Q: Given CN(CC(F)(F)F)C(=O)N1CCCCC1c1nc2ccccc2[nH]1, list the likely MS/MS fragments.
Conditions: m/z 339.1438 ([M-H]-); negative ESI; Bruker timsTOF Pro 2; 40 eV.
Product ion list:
279.1249[1000]
226.0982[818]
198.1033[536]
251.0932[471]
264.1016[448]
183.0926[141]
222.1028[64]
156.0682[45]
143.0606[34]
209.0466[29]
235.0633[24]
146.0724[22]
Ion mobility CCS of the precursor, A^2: 177.1
